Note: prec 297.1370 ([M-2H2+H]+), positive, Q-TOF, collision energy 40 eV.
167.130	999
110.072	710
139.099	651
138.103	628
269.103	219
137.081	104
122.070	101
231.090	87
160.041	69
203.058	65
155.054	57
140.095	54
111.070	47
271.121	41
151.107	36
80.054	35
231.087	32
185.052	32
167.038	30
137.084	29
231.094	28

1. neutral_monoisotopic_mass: 300.1620
2. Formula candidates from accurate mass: C12H26ClFN2O3 (-1.9 ppm), C14H25N2O3P (+2.5 ppm), C13H24N4O2S (-3.2 ppm), C10H25FN4O3S (-7.1 ppm), C18H21FN2O (-9.2 ppm); 21 CHNOPSFCl formulas within 10 ppm
3. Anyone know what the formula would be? C13H24N4O2S
4. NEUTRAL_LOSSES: C2H4 (ethylene) to 269.103
5. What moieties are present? sulfonamide
6. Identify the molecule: N-[(5-cyclobutyl-4-methyl-4H-1,2,4-triazol-3-yl)methyl]pentane-3-sulfonamide
7. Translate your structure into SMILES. c1(CNS(=O)(=O)C(CC)CC)nnc(C2CCC2)n1C
